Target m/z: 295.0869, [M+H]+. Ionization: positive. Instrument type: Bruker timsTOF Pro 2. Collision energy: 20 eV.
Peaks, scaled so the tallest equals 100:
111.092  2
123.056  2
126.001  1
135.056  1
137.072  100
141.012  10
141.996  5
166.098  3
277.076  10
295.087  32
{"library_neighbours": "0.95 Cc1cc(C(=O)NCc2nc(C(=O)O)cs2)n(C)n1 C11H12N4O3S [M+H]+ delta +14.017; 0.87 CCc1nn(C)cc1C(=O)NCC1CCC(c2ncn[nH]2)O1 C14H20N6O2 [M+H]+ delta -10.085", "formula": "C12H14N4O3S", "precursor_ion": "C12H15N4O3S+", "fragments": "277.076 C12H13N4O2S+, 141.996 C5H4NO2S+, 141.012 C5H5N2OS+, 137.072 C7H9N2O+", "smiles": "CCc1cc(C(=O)NCc2nc(C(=O)O)cs2)n(C)n1", "name": "2-{[(3-ethyl-1-methyl-1H-pyrazol-5-yl)formamido]methyl}-1,3-thiazole-4-carboxylic acid"}
